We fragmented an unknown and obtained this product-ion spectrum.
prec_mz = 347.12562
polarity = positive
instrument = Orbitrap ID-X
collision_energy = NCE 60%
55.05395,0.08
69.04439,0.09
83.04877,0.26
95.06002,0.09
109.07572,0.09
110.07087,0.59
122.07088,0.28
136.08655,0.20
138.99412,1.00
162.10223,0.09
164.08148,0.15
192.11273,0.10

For [M+H]+ the neutral molecule weighs 347.12562 - 1.0073 = 346.1183.
Of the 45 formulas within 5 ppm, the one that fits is C17H19ClN4O2 (-3.8 ppm, RDBE 10).
Breaking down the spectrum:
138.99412 C7H4ClO+, loss of C10H16N4O
136.08655 C7H10N3+, loss of C10H10ClNO2
122.07088 C6H8N3+, loss of C11H12ClNO2
110.07087 C5H8N3+, loss of C12H12ClNO2
83.04877 C5H7O+, loss of C12H13ClN4O
Give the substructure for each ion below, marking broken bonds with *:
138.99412 *C(=O)c1ccc(Cl)cc1
136.08655 *CC(*)Nc1ccnc(C)n1
122.07088 *C(*)Nc1ccnc(C)n1
110.07087 *Nc1ccnc(C)n1
Match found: C17H19ClN4O2 / Cc1nccc(NC2COCCC2NC(=O)c2ccc(Cl)cc2)n1
